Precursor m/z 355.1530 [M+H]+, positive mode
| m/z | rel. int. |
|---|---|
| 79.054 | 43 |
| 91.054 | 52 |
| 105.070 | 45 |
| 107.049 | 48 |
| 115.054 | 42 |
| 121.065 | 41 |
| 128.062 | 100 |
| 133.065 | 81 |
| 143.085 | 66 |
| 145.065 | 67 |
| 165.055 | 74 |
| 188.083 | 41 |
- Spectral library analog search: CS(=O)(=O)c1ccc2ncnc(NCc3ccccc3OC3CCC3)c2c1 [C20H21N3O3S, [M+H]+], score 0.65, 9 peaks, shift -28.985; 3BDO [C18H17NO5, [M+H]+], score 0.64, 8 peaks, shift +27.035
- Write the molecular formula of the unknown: C21H22O5
- Interpreted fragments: 165.055 C9H9O3+; 145.065 C10H9O+; 143.085 C11H11+; 133.065 C9H9O+; 128.062 C10H8+
- Marker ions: 91.054 = benzyl/tropylium
- Functional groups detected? methoxy, benzene ring
- Which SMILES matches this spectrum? CC=Cc1cc(OC)c2c(c1)C(C)C(c1cc(OC)c3c(c1)OCO3)O2
- Which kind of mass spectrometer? Orbitrap ID-X
- Which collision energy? 60% (normalized)
